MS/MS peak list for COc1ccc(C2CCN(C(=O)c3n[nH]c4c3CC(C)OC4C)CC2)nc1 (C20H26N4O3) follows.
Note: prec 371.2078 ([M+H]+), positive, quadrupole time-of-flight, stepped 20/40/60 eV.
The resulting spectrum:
  371.2098:100
  179.0827:43
  135.0565:33
  193.1347:29
  176.1083:19
  136.0687:4
  191.1192:4
  161.0847:3
